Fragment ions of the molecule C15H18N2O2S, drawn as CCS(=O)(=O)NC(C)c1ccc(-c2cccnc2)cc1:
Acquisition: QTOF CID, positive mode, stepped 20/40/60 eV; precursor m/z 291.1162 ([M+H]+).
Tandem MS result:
MZ=154.0659, y=13;
MZ=155.0735, y=21;
MZ=156.0808, y=10;
MZ=170.0847, y=2;
MZ=182.0964, y=10;
MZ=183.0931, y=86;
MZ=197.1083, y=11;
MZ=199.1235, y=4;
MZ=291.1179, y=100
